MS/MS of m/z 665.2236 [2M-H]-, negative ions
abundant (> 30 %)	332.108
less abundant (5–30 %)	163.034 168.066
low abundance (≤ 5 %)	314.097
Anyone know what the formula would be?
C16H19N3O3S
The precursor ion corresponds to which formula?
C32H37N6O6S2-
Fragment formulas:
332.108 C16H18N3O3S-, 168.066 C8H10NO3-, 163.034 C8H7N2S-
What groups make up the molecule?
carboxylic acid, amide, thiophene, pyrazole
Name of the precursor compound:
4-[1-methyl-3-(thiophen-2-yl)-1H-pyrazole-4-amido]cyclohexane-1-carboxylic acid
Structure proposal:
Cn1cc(C(=O)NC2CCC(C(=O)O)CC2)c(-c2cccs2)n1
Which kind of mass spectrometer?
Bruker timsTOF Pro 2
CE:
60 eV
CCS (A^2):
267.9
